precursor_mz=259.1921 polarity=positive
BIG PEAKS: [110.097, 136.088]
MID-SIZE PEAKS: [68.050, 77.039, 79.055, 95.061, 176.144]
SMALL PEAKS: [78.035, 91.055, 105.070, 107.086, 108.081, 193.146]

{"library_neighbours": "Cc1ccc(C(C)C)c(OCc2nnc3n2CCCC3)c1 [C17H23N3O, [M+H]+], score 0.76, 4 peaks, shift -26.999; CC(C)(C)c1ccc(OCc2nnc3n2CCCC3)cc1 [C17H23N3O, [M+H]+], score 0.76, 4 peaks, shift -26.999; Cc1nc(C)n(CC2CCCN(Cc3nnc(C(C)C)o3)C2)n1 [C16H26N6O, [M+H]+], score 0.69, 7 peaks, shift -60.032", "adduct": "[M+H]+", "neutral_mass": "258.1844", "candidate_formulas": "C15H22N4 (+1.5 ppm), C12H23FN4O (-3.0 ppm), C14H27ClN2 (-5.6 ppm); 4 CHNOPSFCl formulas within 10 ppm", "formula": "C15H22N4", "groups": "secondary amine", "smiles": "Cc1nnc2n1CCCC2NCC1CC2C=CC1C2", "instrument": "Bruker timsTOF Pro 2", "collision_energy": "40 eV", "ccs": "166.0"}
